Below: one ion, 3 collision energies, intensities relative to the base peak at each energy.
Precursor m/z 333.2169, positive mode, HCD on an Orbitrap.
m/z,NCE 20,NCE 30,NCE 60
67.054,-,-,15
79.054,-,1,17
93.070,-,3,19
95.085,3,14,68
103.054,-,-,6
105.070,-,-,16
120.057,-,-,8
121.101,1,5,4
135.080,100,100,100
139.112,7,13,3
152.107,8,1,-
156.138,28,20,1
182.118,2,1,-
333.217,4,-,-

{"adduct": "[M+H]+", "formula": "C19H28N2O3", "smiles": "COc1cc(CNC(=O)NC2CCCC23CCOCC3)ccc1C"}
